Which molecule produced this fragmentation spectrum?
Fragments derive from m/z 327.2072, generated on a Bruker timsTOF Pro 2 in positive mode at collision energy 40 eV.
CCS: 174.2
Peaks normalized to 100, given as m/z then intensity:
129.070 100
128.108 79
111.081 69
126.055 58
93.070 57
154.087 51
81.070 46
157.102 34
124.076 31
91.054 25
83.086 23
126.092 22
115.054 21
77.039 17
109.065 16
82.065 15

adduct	[M+H]+
formula	C20H26N2O2
smiles	C12(CCOC1)CCN(C(=O)NCC1CC13CCc1ccccc13)C2
name	N-({2',3'-dihydrospiro[cyclopropane-1,1'-inden]-3-yl}methyl)-2-oxa-7-azaspiro[4.4]nonane-7-carboxamide
